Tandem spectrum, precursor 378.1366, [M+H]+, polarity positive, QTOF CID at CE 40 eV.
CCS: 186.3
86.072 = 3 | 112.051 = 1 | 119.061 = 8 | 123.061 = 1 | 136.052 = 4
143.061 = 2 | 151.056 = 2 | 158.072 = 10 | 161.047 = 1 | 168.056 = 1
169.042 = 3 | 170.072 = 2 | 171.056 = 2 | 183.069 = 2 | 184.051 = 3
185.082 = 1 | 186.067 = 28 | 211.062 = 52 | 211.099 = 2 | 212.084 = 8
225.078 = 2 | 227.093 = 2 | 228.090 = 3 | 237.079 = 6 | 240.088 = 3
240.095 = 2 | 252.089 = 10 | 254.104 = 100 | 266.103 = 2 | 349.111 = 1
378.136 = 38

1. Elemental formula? C20H16FN5O2
2. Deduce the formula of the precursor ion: C20H17FN5O2+
3. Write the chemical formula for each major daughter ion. 254.104 C13H12N5O+; 211.062 C11H7N4O+
4. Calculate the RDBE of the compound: 15
5. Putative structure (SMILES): O=c1[nH]c(N2CCOc3cccc(F)c3C2)nc2c1cnn2-c1ccccc1
